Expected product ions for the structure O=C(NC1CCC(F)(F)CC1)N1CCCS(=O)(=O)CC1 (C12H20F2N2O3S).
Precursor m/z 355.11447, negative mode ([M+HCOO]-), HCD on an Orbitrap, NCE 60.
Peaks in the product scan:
44.99773:376 63.96191:999[O2S-] 64.96975:134[HO2S-] 90.98543:35[C2H3O2S-] 148.04324:146[C5H10NO2S-]
